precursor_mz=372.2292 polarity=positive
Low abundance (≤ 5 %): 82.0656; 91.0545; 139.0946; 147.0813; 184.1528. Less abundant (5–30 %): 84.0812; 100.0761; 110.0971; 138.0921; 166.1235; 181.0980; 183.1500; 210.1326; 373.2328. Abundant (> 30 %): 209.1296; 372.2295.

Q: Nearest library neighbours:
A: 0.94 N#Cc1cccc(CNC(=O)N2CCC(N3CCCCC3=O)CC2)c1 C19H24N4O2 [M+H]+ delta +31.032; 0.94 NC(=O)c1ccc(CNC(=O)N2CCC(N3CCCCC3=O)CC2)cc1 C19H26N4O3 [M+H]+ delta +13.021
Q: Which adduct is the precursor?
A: [M+H]+
Q: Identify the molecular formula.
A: C21H29N3O3
Q: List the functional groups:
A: lactam; urea; benzene ring; piperidine
Q: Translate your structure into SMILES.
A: O=C(NCC1CCOc2ccccc21)N1CCC(N2CCCCC2=O)CC1
Q: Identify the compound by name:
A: N-[(3,4-dihydro-2H-1-benzopyran-4-yl)methyl]-2-oxo-[1,4'-bipiperidine]-1'-carboxamide
Q: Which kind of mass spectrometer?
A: Bruker timsTOF Pro 2
Q: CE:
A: stepped 20/40/60 eV
Q: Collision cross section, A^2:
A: 184.4
